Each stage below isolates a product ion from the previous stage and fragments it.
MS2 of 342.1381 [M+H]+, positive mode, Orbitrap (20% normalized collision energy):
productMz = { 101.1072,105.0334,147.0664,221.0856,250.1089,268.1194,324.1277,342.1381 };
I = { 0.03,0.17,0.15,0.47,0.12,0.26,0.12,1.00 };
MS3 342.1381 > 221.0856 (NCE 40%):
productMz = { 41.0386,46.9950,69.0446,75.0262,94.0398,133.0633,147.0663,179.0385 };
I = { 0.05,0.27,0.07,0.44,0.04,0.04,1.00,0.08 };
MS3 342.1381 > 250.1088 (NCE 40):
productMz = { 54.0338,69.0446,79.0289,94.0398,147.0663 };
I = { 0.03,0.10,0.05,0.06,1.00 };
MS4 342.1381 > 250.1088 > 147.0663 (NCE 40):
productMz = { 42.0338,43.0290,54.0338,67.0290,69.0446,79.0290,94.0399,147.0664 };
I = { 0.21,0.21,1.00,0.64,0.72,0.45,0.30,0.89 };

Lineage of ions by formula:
C17H20N5OS+ -(C7H7NO)-> C10H13N4S+
C17H20N5OS+ -(C3H8OS)-> C14H12N5+ -(C7H5N)-> C7H7N4+
Q: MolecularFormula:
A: C17H19N5OS
Q: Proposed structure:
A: C(=O)(NCCc1nnc2ccc(SC(C)C)nn12)c1ccccc1
